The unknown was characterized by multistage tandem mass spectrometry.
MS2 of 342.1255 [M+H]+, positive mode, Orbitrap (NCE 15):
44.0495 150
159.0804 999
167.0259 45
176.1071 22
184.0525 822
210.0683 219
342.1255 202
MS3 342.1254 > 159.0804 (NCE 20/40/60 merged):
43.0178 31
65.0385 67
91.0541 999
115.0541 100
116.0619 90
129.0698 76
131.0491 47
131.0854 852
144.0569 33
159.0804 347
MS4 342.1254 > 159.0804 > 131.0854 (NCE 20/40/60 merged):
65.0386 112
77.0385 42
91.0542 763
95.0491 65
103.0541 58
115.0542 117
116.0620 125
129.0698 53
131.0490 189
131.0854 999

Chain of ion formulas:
C20H21ClNO2+ -(C9H10ClNO)-> C11H11O+ -(CO)-> C10H11+
1. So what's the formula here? C20H20ClNO2
2. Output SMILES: CC(Cc1cc2ccccc2o1)NC(=O)CCc1cccc(Cl)c1
